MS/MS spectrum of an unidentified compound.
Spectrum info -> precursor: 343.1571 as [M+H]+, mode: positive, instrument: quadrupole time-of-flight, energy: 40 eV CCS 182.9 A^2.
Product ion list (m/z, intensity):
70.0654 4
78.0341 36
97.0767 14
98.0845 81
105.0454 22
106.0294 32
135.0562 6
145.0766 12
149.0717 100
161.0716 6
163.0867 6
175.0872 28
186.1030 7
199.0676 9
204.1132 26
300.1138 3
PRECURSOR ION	C18H20FN4O2+
FORMULA	C18H19FN4O2
RDBE	11
GROUPS	amide, tertiary amine, benzene ring, pyridine, piperazine, aryl fluoride
SMILES	O=C(CN1CCN(C(=O)c2ccccn2)CC1)Nc1ccc(F)cc1
